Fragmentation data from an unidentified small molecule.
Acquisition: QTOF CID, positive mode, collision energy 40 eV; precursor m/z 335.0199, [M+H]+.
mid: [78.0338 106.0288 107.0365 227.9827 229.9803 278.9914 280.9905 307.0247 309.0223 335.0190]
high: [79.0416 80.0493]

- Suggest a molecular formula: C15H12BrFN2O
- Identify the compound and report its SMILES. O=C(c1ccncc1)N1CCCc2c(F)cc(Br)cc21
